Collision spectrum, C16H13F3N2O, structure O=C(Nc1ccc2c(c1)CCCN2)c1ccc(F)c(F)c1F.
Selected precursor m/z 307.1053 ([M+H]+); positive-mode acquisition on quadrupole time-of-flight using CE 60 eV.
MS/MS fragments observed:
81.0134 = 0.09; 93.0573 = 0.02 "C6H7N+"; 94.0652 = 0.03; 131.0108 = 0.49 "C6H2F3+"; 132.0735 = 0.03; 133.0761 = 0.02 "C8H9N2+"; 147.0923 = 0.03; 159.0058 = 1.00 "C7H2F3O+"
CCS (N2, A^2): 175.4
